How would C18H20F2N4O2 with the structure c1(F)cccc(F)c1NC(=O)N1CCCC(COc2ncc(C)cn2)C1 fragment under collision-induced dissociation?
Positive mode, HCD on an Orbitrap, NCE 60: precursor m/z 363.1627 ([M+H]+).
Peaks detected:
234.124 [5%] <C12H16N3O2+>
123.055 [6%] <C6H7N2O+>
111.055 [7%] <C5H7N2O+>
98.096 [47%] <C6H12N+>
81.069 [16%] <C6H9+>
79.054 [4%] <C6H7+>
69.070 [13%] <C5H9+>
44.049 [100%] <C2H6N+>
